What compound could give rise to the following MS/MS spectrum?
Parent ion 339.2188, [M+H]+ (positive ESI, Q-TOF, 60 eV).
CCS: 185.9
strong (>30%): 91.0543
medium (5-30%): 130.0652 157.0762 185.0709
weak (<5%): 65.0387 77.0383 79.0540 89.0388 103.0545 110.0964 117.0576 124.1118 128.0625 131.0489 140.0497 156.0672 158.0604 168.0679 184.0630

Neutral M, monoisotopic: 338.2107. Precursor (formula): C20H27N4O+. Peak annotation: 185.0709 C11H9N2O+; 157.0762 C10H9N2+; 91.0543 C7H7+; 65.0387 C5H5+. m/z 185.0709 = C11H9N2O+. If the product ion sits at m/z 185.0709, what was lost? C9H18N2. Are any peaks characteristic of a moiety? 91.0543 = benzyl/tropylium. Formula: C20H26N4O. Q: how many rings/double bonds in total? 10. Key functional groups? amide; tertiary amine; benzene ring; piperidine; pyrrolidine; pyrazole. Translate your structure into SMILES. CN1CCCC2(CCN(C(=O)c3ccn(Cc4ccccc4)n3)C2)C1.
